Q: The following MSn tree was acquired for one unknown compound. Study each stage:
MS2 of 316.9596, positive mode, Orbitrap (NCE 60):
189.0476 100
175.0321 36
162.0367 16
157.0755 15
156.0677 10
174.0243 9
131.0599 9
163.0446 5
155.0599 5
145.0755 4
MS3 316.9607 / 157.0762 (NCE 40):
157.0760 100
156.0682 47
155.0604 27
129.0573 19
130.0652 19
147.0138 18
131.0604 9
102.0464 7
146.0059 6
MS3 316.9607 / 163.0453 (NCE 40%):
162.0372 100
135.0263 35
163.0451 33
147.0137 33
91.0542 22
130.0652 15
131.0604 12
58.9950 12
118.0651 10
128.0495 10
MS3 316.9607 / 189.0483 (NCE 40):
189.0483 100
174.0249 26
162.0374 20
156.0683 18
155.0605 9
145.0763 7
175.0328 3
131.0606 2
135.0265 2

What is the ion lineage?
C10H10IN2S+, minus HI gives C10H9N2S+
ADDUCT	[M+H]+
FORMULA	C10H9IN2S
SMILES	c1(C)sc(C)c(-c2ccncn2)c1I
